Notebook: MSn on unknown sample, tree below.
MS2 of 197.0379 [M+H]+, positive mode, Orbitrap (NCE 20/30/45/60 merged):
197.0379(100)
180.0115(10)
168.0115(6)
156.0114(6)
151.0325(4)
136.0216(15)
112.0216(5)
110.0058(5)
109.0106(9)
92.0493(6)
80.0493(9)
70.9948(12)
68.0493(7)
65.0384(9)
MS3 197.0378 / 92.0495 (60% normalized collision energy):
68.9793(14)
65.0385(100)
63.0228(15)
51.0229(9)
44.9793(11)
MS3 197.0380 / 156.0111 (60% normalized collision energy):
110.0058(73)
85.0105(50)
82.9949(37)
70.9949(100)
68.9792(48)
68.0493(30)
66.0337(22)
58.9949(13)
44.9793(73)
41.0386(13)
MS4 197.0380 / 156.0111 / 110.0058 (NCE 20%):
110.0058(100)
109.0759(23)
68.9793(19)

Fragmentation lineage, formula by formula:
C8H9N2O2S+, minus C2H3N gives C6H6NO2S+, minus CH2O2 gives C5H4NS+
{"formula": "C8H8N2O2S", "smiles": "Cc1nn(C)c2sc(C(=O)O)cc12"}
